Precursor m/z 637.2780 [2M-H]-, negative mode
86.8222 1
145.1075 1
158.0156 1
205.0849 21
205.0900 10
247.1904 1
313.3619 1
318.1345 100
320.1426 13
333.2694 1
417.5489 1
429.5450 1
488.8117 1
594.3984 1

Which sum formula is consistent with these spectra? C17H21NO5. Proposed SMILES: O=C(O)C1COCCN1C(=O)c1cccc(OC2CCCC2)c1. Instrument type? Bruker timsTOF Pro 2. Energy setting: stepped 20/40/60 eV. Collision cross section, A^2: 286.1.
